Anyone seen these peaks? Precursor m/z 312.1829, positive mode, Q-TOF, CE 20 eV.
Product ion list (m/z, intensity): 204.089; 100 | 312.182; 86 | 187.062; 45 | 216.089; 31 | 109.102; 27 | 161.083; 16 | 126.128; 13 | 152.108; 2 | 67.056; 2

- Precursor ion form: [M+H]+
- Which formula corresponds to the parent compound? C17H21N5O
- Record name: 2-cyclopentyl-N-(2-phenyl-2H-1,2,3-triazol-4-yl)azetidine-1-carboxamide
- Assigned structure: O=C(Nc1cnn(-c2ccccc2)n1)N1CCC1C1CCCC1
